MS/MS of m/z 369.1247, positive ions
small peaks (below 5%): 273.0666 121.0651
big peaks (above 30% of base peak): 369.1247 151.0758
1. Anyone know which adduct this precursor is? [M+Na]+
2. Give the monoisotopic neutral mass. 346.1351
3. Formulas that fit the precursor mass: C18H22N2O3S (+1.1 ppm), C18H22F4S (-6.8 ppm), C12H22ClF3N4O2 (-8.3 ppm); 77 CHNOPSFCl formulas within 10 ppm
4. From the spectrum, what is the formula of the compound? C18H22N2O3S
5. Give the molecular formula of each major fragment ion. 151.0758 C9H11O2+
6. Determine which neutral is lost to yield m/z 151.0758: C9H11N2NaOS
7. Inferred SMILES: O=C(CC1CCC1)N(Cc1ccc(OC)cc1OC)c1nccs1
8. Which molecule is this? 2-cyclobutyl-N-[(2,4-dimethoxyphenyl)methyl]-N-(1,3-thiazol-2-yl)acetamide
9. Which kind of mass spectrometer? Bruker timsTOF Pro 2
10. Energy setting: 20 eV
11. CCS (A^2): 191.3
